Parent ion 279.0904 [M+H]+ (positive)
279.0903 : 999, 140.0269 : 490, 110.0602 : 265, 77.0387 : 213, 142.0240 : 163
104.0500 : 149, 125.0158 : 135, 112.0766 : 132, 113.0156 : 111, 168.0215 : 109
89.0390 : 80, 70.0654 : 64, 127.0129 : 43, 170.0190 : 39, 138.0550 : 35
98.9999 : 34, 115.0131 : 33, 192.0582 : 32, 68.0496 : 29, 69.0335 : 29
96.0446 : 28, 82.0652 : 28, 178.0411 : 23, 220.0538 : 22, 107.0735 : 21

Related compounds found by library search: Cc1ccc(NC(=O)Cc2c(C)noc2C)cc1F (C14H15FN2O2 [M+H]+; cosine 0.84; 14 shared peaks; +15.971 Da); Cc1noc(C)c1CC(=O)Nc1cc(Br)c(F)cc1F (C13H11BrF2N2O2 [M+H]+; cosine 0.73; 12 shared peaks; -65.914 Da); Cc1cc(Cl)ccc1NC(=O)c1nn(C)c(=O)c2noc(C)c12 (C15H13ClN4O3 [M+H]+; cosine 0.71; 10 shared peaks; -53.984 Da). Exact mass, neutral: 278.0822. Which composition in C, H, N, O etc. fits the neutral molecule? C14H15ClN2O2. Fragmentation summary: 168.0215 C8H7ClNO+, 140.0269 C7H7ClN+, 125.0158 C7H6Cl+, 113.0156 C6H6Cl+, 112.0766 C6H10NO+, 110.0602 C6H8NO+, 104.0500 C7H6N+, 77.0387 C6H5+. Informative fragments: 125.0158 = chlorobenzyl, 77.0387 = phenyl. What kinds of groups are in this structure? amide; benzene ring; aryl chloride. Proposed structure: Cc1ccc(NC(=O)Cc2c(C)noc2C)cc1Cl. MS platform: Bruker timsTOF Pro 2. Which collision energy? stepped 20/40/60 eV. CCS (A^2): 169.2.
